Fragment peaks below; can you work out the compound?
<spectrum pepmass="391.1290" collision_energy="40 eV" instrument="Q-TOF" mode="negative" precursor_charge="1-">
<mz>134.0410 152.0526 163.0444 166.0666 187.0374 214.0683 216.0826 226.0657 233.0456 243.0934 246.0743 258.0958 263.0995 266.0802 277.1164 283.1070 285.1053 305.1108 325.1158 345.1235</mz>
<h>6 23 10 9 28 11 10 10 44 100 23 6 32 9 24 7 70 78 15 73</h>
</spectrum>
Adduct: [M+HCOO]-
Precursor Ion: C17H19F4N2O4-
Formula: C16H18F4N2O2
Smiles: CC(=O)NC1CCC(C(F)(F)F)N(C(=O)c2cc(C)cc(F)c2)C1
